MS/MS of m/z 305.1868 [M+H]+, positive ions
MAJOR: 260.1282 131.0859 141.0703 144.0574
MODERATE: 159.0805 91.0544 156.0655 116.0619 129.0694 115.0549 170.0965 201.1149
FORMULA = C17H24N2O3
GROUPS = carboxylic acid, amide, tertiary amine, benzene ring
SMILES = Cc1ccccc1C1CC1C(=O)N(CCN(C)C)CC(=O)O
INSTRUMENT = Bruker timsTOF Pro 2
COLLISION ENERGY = 40 eV
CCS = 175.4
